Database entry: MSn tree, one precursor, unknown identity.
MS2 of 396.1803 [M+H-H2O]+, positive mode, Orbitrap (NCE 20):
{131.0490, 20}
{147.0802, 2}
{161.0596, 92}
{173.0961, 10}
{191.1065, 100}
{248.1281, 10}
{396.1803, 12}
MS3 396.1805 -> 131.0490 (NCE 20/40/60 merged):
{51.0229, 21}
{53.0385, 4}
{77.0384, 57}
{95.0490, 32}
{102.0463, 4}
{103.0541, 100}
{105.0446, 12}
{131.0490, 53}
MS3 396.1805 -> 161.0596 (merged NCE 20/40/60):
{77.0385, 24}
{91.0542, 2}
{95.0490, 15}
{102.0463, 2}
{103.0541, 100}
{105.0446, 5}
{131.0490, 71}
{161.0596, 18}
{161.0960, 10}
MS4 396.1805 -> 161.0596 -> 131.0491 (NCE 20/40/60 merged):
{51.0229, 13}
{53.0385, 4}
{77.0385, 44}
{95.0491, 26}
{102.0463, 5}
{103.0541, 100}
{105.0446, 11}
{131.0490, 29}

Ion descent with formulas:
C23H26NO5+ -(C14H19NO4)-> C9H7O+
C23H26NO5+ -(C13H17NO3)-> C10H9O2+ -(CH2O)-> C9H7O+
FORMULA: C23H27NO6
SMILES: c12ccc(C(O)CCNC(=O)C3(c4ccccc4OC)CCOCC3)cc1OCO2
